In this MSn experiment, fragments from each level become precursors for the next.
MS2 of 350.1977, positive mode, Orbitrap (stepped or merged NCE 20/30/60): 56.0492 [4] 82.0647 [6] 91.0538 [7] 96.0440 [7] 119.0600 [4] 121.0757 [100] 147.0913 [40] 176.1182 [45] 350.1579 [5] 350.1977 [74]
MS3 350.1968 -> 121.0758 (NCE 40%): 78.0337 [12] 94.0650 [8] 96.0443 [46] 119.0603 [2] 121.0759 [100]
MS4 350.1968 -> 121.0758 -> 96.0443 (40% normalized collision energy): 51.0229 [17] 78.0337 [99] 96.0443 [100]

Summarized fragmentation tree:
C20H24N5O+ -(C13H15N3O)-> C7H9N2+
adduct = [M+H]+
formula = C20H23N5O
name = 1-(5-phenyl-4,5-dihydro-1H-pyrazol-1-yl)-2-[4-(pyridin-2-yl)piperazin-1-yl]ethanone
smiles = O=C(CN1CCN(c2ccccn2)CC1)N1N=CCC1c1ccccc1
